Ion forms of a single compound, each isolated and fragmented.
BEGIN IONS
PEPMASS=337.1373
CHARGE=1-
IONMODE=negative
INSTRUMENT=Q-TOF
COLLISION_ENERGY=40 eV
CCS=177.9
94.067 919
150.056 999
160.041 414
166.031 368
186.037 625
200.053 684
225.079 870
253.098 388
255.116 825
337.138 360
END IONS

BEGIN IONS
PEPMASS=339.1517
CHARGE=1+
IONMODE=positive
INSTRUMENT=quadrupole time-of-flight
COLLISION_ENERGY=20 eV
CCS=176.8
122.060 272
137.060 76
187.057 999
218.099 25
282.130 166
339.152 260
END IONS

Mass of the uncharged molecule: 338.1446 from 337.1373 as [M-H]-, 338.1444 from 339.1517 as [M+H]+.
1. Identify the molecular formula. C17H20F2N2O3
2. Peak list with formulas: from the [M-H]- precursor, 253.098 C15H13N2O2-; 200.053 C9H8F2NO2-
3. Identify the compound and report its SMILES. c1(C)cc(C)c(C(=O)N(C)Cc2ccc(OC(F)F)c(OC)c2)[nH]1
